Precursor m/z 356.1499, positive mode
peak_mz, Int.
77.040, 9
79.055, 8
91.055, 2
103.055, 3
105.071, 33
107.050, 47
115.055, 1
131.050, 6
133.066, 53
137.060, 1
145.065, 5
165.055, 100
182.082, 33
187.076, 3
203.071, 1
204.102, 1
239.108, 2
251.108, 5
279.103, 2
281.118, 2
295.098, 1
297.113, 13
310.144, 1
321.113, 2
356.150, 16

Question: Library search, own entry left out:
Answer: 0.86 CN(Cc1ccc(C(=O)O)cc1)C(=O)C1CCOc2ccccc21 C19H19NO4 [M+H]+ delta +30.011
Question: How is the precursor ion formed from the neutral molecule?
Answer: [M+H]+
Question: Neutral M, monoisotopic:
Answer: 355.1420
Question: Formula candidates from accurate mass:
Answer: C17H22FNO6 (-1.4 ppm), C20H21NO5 (+1.8 ppm), C12H25N3O7S (+3.7 ppm), C14H30NO3PS2 (+6.1 ppm), C11H20F3N7OS (+6.8 ppm); 64 CHNOPSFCl formulas within 10 ppm
Question: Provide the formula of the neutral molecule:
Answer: C20H21NO5
Question: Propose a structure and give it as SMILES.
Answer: O=C(O)COc1cccc(CNC(=O)CC2CCOc3ccccc32)c1
Question: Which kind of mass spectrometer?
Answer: Bruker timsTOF Pro 2
Question: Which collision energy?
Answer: 20/40/60 eV combined
Question: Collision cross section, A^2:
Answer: 180.6
